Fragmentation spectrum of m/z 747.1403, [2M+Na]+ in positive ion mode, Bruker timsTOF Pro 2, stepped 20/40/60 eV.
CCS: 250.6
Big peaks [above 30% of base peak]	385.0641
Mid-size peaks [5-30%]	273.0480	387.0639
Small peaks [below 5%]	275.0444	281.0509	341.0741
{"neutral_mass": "362.0748", "formula": "C14H16F2N2O5S", "smiles": "CCCS(=O)(=O)Nc1cc(NC(=O)C2(C(=O)O)CC2)c(F)cc1F"}
